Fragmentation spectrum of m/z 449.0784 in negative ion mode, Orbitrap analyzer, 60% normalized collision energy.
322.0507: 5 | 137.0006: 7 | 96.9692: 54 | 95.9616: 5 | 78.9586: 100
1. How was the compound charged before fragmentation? [M-H]-
2. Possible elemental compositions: C17H16FN6O6P (+0.8 ppm), C19H23Cl2F2N2O2P (+3.2 ppm), C11H12F6N8O5 (+4.9 ppm), C16H16Cl2N10O2 (+4.9 ppm); 192 CHNOPSFCl formulas within 5 ppm
3. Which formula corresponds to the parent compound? C17H16FN6O6P
4. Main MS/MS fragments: 96.9692 H2O4P-; 95.9616 HO4P-; 78.9586 O3P-
5. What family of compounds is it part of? Organoheterocyclic compounds > Pyridines and derivatives > Phenylpyridines
6. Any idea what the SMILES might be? Cn1nnc(-c2ccc(-c3ccc(N4CC(COP(=O)(O)O)OC4=O)cc3F)cn2)n1
7. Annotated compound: Tedizolid phosphate
